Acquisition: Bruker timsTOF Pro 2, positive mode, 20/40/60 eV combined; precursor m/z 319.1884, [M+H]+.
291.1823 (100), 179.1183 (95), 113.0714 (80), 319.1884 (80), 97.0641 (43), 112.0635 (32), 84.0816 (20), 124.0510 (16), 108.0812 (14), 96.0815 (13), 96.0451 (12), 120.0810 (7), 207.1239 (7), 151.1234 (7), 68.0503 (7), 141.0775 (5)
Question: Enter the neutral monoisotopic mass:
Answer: 318.1804
Question: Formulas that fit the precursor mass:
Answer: C17H25F3O2 (+1.4 ppm), C15H22N6O2 (+2.2 ppm), C16H27FO5 (-9.8 ppm); 26 CHNOPSFCl formulas within 10 ppm
Question: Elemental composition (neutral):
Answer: C15H22N6O2
Question: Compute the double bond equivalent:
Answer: 8
Question: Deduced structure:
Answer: CCn1cc(OC2CCCC2NC(=O)Cc2cnnn2C)cn1
